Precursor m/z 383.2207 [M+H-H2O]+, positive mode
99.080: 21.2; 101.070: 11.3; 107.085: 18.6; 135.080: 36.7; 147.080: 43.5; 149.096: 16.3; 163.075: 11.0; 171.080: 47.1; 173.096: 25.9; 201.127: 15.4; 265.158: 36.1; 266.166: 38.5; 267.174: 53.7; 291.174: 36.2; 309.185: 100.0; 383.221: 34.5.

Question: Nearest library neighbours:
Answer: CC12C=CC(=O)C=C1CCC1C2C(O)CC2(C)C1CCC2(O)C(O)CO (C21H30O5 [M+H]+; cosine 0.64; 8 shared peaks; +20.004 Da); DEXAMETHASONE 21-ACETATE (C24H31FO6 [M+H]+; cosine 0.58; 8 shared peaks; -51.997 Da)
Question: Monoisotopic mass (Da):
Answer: 400.2250
Question: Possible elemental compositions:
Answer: C17H35ClF2N4S (+0.2 ppm), C24H32O5 (-2.5 ppm), C19H36Cl2F2N2 (+4.1 ppm), C18H38Cl2N2O3 (-4.9 ppm); 39 CHNOPSFCl formulas within 5 ppm
Question: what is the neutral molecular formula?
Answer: C24H32O5
Question: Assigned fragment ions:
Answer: 309.185 C21H25O2+; 267.174 C19H23O+; 171.080 C12H11O+
Question: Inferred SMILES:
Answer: C1CC(OC(=O)CC)(C(C)=O)C2(C)CC(O)C3C(CCC4=CC(=O)C=CC43C)C12
Question: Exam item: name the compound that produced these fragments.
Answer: deprodone propionate
Question: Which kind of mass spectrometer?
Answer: Orbitrap ID-X
Question: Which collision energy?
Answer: merged NCE 15/20
